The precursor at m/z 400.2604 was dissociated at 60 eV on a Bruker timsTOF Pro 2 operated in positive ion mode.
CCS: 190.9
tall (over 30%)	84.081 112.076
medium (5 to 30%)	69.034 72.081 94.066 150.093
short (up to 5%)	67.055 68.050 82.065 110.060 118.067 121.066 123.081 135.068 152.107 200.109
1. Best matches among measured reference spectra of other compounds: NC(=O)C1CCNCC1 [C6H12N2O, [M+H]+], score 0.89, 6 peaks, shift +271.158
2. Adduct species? [M+H]+
3. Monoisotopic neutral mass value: 399.2522
4. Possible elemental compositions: C23H33N3O3 (+2.3 ppm), C17H35F2N3O5 (-3.4 ppm), C23H33F4N (-4.5 ppm), C19H39ClFNO4 (-5.1 ppm); 45 CHNOPSFCl formulas within 10 ppm
5. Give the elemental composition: C23H33N3O3
6. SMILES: C1CCN(C(CNC(=O)C2CCN(C(=O)C3CC3)CC2)c2cccc(OC)c2)C1
